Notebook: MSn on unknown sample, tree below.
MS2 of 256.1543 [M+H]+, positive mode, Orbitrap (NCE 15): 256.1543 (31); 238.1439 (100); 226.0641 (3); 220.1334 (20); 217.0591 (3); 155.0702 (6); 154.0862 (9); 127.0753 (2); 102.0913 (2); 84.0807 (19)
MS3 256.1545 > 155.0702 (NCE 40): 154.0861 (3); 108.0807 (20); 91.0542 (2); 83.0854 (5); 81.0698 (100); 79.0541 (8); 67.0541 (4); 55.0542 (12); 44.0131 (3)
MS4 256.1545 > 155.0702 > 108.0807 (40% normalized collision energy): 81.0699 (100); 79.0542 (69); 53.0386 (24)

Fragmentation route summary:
C13H22NO4+ -(C5H11NO)-> C8H11O3+
1. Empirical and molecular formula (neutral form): C13H21NO4
2. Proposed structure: O=C(O)C1CCCC(C(=O)NCC2(CO)CC2)C1
3. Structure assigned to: 3-({[1-(hydroxymethyl)cyclopropyl]methyl}carbamoyl)cyclohexane-1-carboxylic acid
